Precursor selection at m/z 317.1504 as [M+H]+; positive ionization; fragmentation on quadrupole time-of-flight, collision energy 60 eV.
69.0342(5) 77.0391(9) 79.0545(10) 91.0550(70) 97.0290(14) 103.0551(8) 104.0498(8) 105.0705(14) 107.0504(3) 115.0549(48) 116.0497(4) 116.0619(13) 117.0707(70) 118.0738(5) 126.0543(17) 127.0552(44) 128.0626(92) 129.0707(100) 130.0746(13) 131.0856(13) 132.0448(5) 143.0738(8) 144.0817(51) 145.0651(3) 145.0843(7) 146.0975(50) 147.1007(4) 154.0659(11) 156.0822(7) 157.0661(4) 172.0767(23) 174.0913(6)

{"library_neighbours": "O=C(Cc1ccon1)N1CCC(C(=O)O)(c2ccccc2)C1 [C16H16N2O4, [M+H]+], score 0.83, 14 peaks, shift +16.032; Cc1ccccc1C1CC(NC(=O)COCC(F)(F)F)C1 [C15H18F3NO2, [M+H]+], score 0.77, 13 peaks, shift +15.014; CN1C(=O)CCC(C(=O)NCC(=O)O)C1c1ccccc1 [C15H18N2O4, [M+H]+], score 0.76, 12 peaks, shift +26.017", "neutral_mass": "316.1423", "formula": "C17H20N2O4", "precursor_ion": "C17H21N2O4+", "fragments": "146.0975 C10H12N+, 144.0817 C10H10N+, 129.0707 C10H9+, 128.0626 C10H8+, 127.0552 C10H7+, 117.0707 C9H9+, 115.0549 C9H7+, 91.0550 C7H7+", "smiles": "CNC(=O)C1(C(=O)N2CCC(C(=O)O)(c3ccccc3)C2)CC1"}
